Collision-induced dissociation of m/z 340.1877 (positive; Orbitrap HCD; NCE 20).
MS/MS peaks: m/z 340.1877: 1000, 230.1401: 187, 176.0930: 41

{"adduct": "[M+H]+", "neutral_mass": "339.1808", "formula": "C17H21N7O", "fragments": "230.1401 C12H16N5+, 176.0930 C8H10N5+", "smiles": "Cc1cnc(OCC2CCCN(c3ccc4nnc(C)n4n3)C2)nc1"}
